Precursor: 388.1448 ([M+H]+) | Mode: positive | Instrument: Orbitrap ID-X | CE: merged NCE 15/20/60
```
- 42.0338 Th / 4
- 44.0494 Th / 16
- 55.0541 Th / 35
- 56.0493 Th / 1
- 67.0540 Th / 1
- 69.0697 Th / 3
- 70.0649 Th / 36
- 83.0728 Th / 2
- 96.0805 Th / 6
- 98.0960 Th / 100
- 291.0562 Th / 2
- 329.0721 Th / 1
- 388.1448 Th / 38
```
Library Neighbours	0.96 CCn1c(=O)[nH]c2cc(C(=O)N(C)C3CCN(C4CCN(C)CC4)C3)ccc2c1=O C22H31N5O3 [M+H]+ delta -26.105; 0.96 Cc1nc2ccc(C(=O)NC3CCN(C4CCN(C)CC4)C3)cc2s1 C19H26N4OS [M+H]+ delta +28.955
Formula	C18H19ClFN7
Class	Aniline and substituted anilines
Groups	tertiary amine; aniline nitrogen; benzene ring; piperidine; pyrimidine; aryl fluoride; aryl chloride
Smiles	CN1CCC(Nc2ncc3ncnc(Nc4ccc(F)c(Cl)c4)c3n2)CC1
Name	Falnidamol
